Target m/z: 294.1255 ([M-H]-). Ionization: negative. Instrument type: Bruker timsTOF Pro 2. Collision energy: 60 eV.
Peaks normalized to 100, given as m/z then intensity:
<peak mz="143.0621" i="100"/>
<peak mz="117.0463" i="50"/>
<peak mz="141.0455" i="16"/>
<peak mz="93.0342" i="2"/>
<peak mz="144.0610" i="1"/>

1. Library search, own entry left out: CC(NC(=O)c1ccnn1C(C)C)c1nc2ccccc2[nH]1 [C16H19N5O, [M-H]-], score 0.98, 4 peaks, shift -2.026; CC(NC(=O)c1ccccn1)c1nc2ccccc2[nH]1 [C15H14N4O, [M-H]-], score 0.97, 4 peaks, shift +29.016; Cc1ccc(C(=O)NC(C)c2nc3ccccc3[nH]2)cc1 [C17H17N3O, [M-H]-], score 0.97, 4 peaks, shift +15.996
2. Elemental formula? C17H17N3O2
3. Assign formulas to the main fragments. 143.0621 C9H7N2-, 141.0455 C9H5N2-, 117.0463 C7H5N2-
4. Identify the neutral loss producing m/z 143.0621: C8H9NO2
5. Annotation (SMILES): COc1ccccc1C(=O)NC(C)c1nc2ccccc2[nH]1
